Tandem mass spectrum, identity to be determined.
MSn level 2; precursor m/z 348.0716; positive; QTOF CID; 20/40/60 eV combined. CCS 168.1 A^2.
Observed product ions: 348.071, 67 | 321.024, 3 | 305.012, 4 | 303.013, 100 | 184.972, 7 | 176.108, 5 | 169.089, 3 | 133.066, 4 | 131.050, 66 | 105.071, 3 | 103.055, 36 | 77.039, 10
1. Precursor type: [M+H]+
2. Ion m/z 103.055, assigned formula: C8H7+
3. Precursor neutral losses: C2H7N (dimethylamine or ethylamine) to 303.013
4. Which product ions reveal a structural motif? 77.039 = phenyl
5. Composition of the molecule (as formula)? C16H18BrN3O
6. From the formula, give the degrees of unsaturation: 9
7. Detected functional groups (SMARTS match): amide; aniline nitrogen; benzene ring; pyridine; aryl bromide
8. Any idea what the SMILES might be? CN(C)C(=O)c1cccc(CCNc2ncccc2Br)c1
